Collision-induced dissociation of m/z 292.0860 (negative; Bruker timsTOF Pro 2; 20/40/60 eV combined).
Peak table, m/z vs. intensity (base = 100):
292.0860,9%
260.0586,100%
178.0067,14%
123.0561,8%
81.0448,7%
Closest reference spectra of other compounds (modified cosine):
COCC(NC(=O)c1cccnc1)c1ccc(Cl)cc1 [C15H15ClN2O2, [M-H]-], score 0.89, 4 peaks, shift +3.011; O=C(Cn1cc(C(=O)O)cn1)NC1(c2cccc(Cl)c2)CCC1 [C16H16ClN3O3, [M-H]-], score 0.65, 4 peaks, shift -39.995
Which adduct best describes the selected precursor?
[M-H]-
Neutral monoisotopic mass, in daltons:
293.0931
Molecular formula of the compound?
C14H16ClN3O2
Annotated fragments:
260.0586 C13H11ClN3O-, 178.0067 C9H5ClNO-, 123.0561 C6H7N2O-, 81.0448 C4H5N2-
Molecular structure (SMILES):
c1cc(C(=O)NC(COC)c2ccc(Cl)cc2)n(C)n1
Identity:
N-[1-(4-chlorophenyl)-2-methoxyethyl]-1-methyl-1H-pyrazole-5-carboxamide
